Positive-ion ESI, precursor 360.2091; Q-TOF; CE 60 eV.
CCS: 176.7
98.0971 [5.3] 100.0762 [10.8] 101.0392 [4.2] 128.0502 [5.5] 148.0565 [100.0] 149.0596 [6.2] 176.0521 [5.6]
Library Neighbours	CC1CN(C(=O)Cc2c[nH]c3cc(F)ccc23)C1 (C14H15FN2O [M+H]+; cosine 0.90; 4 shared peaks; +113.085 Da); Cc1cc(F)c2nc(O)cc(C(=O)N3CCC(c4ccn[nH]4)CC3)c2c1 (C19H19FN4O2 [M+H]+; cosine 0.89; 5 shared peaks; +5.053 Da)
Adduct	[M+H]+
Neutral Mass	359.2009
Candidate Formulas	C15H29F4N3S (0.0 ppm), C17H27F2N3O3 (-0.6 ppm), C20H26FN3O2 (+2.6 ppm), C14H28F3N3O4 (-3.8 ppm), C17H30ClF4N (+4.3 ppm); 41 CHNOPSFCl formulas within 10 ppm
Formula	C20H26FN3O2
Fragments	176.0521 C10H7FNO+, 148.0565 C9H7FN+, 100.0762 C5H10NO+
Smiles	O=C(Cc1c[nH]c2cc(F)ccc12)N1CCCC(CN2CCOCC2)C1
